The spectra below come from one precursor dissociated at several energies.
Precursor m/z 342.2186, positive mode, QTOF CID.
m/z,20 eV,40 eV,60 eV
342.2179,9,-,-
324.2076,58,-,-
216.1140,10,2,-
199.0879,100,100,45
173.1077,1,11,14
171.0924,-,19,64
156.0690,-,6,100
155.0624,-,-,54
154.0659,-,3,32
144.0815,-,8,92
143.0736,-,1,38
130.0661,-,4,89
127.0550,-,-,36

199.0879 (C12H11N2O+) dominates at low energy and 156.0690 (C10H8N2+) at high energy.
adduct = [M+H]+
fragments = 324.2076 C20H26N3O+; 199.0879 C12H11N2O+; 173.1077 C11H13N2+; 171.0924 C11H11N2+; 156.0690 C10H8N2+; 155.0624 C10H7N2+; 154.0659 C11H8N+; 144.0815 C10H10N+
formula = C20H27N3O2
smiles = Cc1ccc(C(=O)NCCC2CCCCC2O)cc1-c1cnn(C)c1
